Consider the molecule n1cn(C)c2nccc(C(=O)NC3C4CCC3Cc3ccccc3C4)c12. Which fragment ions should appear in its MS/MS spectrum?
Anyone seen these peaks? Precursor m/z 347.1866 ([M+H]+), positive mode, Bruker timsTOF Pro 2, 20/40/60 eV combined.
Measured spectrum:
91.0546 / 0.10
105.0448 / 0.04
105.0700 / 0.04
115.0547 / 0.07
117.0703 / 0.14
127.0544 / 0.05
128.0623 / 0.17
129.0702 / 0.71
132.0560 / 0.47
143.0857 / 0.12
159.0670 / 0.26
160.0518 / 0.46
171.1173 / 0.20
177.0773 / 0.12
329.1751 / 0.04
347.1873 / 1.00
CCS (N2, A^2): 188.1
